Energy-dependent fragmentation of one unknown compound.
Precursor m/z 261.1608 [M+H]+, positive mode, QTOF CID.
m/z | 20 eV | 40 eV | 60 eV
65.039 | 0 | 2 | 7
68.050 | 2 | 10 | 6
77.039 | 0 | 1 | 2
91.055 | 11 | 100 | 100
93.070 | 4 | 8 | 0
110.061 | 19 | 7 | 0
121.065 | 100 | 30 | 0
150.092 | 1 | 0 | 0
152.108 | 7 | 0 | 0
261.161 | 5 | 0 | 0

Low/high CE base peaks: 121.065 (C8H9O+) / 91.055 (C7H7+).
{"fragments": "121.065 C8H9O+, 110.061 C6H8NO+, 91.055 C7H7+, 68.050 C4H6N+", "formula": "C15H20N2O2", "smiles": "COc1ccccc1CN(C)Cc1c(C)noc1C"}
